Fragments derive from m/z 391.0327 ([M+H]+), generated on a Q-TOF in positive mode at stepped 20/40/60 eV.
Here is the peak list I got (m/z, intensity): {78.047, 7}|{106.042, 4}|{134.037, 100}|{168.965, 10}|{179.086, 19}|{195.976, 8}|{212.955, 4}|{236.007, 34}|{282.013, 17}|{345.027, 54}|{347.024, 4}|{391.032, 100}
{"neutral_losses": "CH2O2 (formic acid (or H2O + CO)) to 345.027", "formula": "C14H19BrN2O4S", "smiles": "CCNS(=O)(=O)C1CCN(C(C(=O)O)c2ccccc2Br)C1"}
